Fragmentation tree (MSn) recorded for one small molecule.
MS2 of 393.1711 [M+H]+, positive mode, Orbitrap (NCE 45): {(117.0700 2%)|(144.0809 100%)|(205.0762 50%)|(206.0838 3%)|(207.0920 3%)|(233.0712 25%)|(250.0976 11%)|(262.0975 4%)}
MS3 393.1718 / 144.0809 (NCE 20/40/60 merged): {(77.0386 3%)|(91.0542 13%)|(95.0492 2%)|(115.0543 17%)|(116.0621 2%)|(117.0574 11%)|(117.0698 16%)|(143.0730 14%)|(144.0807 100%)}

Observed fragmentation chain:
C25H21N4O+, minus C15H11N3O gives C10H10N+
Question: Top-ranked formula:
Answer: C25H20N4O
Question: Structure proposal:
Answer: O=C(NCCc1c[nH]c2ccccc12)c1cc(-c2cccnc2)nc2ccccc12
